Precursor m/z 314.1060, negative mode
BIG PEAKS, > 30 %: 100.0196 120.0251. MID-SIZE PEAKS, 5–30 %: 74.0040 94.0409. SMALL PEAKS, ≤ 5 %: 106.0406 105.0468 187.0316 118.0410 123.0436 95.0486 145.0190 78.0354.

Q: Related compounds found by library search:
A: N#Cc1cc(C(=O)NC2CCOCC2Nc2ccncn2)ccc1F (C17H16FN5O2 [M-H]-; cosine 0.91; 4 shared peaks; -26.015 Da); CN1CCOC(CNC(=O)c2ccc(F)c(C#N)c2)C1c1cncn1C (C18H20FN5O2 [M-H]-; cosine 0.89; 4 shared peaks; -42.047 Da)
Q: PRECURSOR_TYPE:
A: [M-H]-
Q: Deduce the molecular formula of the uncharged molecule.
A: C15H14FN5O2
Q: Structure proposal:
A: c1(C2CN(C(=O)c3ccc(F)c(C#N)c3)CC2OC)c[nH]nn1
Q: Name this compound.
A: 2-fluoro-5-[(3S,4S)-3-methoxy-4-(1H-1,2,3-triazol-4-yl)pyrrolidine-1-carbonyl]benzonitrile
Q: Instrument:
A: Bruker timsTOF Pro 2
Q: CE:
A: 60 eV
Q: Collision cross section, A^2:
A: 173.2
